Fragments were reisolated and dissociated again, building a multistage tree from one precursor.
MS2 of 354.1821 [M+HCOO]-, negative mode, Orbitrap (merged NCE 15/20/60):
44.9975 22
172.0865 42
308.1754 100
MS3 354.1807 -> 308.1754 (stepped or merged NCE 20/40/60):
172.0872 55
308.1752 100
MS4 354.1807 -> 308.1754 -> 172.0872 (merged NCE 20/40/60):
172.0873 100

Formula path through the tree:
C20H24N3O3- -(CH2O2)-> C19H22N3O- -(C9H12O)-> C10H10N3-
Formula	C19H23N3O
Class	Benzodiazines
Smiles	Cc1nc2ccc(NC(=O)CC3CC4CCC3C4)cc2nc1C
